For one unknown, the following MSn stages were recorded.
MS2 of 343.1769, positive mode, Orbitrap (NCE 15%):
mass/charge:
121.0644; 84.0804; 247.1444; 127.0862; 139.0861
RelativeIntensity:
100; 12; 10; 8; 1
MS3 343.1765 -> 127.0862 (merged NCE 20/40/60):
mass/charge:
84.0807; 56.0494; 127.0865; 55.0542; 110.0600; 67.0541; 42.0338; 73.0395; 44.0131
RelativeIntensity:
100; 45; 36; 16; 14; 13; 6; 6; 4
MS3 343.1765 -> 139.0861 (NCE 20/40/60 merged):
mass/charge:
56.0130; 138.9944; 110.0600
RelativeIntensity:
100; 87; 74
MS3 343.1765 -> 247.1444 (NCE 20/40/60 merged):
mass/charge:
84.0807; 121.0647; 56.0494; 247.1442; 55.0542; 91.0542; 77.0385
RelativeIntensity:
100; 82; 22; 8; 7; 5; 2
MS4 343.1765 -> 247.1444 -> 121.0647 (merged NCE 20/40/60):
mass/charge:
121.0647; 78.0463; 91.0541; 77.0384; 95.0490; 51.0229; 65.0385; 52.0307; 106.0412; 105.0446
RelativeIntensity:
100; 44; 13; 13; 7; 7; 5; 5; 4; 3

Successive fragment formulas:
C18H23N4O3+ -(C12H12N2O2)-> C6H11N2O+
C18H23N4O3+ -(C11H12N2O2)-> C7H11N2O+
C18H23N4O3+ -(C4H4N2O)-> C14H19N2O2+ -(C6H10N2O)-> C8H9O+
1. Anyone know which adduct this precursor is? [M+H]+
2. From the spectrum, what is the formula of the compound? C18H22N4O3
3. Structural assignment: COc1ccc(CNC(=O)N2CCCC(Oc3cnccn3)C2)cc1
